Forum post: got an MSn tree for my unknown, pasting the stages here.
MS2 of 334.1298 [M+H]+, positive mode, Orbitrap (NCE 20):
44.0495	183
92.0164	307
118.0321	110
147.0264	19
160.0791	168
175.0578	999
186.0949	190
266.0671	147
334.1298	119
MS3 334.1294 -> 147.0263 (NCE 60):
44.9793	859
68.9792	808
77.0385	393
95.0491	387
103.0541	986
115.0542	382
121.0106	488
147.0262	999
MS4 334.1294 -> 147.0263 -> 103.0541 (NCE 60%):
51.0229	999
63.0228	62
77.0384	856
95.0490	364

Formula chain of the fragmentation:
C18H24NOS2+ -(C9H17NOS)-> C9H7S+ -(CS)-> C8H7+
Q: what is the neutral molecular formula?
C18H23NOS2
Translate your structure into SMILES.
s1cc(CC(C)NC(=O)CSC2CCCC2)c2ccccc12
